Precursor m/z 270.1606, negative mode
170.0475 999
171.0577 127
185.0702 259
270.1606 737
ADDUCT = [M-H]-
CANDIDATE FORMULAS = C16H21N3O (-2.2 ppm), C13H22FN3O2 (-6.4 ppm), C15H26ClNO (-8.9 ppm); 8 CHNOPSFCl formulas within 10 ppm
FORMULA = C16H21N3O
SMILES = CN(CC(=O)N1CCCCC1)c1cccc2cc[nH]c12
INSTRUMENT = Bruker timsTOF Pro 2
COLLISION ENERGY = stepped 20/40 eV
CCS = 165.3
